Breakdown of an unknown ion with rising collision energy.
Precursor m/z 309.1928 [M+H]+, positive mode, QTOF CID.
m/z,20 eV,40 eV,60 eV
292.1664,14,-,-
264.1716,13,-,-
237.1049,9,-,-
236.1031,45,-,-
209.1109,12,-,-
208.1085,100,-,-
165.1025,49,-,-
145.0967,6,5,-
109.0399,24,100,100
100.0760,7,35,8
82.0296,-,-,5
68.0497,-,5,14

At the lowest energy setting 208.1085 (C10H14N3O2+) is the base peak; at the highest, 109.0399 (C5H5N2O+) is.
Predicted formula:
C15H24N4O3
Proposed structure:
COC1CC(C(N)=O)N(C(=O)c2cn(C(C)(C)C)nc2C)C1
